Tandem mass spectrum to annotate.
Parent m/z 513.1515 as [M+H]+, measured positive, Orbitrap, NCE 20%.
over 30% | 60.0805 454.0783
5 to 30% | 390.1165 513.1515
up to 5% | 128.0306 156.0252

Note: [M+H]+ assumed; M = 513.1515 - 1.0073 = 512.1442 Da.
Taking C24H22F2N6O3S from the 251 candidates at 5 ppm (0.0 ppm error, RDBE 16).
Working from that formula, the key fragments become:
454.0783 C21H14F2N5O3S+, loss of C3H9N
390.1165 C21H14F2N5O+, loss of C3H9NO2S
156.0252 C7H4F2NO+, loss of C17H19N5O2S
60.0805 C3H10N+, loss of C21H13F2N5O3S
Rough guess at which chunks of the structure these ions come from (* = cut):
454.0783 *S(=O)(=O)Nc1ccc(F)c(C(=O)c2c[nH]c3ncc(-c4cnc(C5CC5)nc4)cc23)c1F
390.1165 *Nc1ccc(F)c(C(=O)c2c[nH]c3ncc(-c4cnc(C5CC5)nc4)cc23)c1F
156.0252 *Nc1ccc(F)c(C(*)=O)c1F
60.0805 *N(C)CC
Final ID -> CCN(C)S(=O)(=O)Nc1ccc(F)c(C(=O)c2c[nH]c3ncc(-c4cnc(C5CC5)nc4)cc23)c1F | C24H22F2N6O3S
Any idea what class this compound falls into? Organic oxygen compounds > Organooxygen compounds > Carbonyl compounds
